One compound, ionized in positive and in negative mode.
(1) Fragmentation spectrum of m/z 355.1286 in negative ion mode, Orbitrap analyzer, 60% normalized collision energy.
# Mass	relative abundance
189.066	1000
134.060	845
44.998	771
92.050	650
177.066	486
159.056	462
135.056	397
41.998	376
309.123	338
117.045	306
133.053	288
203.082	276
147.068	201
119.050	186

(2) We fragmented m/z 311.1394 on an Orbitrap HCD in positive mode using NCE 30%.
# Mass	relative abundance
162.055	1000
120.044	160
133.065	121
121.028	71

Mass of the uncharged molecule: 310.1304 from 355.1286 as [M+HCOO]-; 310.1321 from 311.1394 as [M+H]+.
Candidate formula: C18H18N2O3
What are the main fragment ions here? from the [M+H]+ precursor, 162.055 C9H8NO2+, 133.065 C9H9O+, 120.044 C7H6NO+
Inferred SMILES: CC(=O)Nc1ccc(C(=O)NCC2COc3ccccc32)cc1
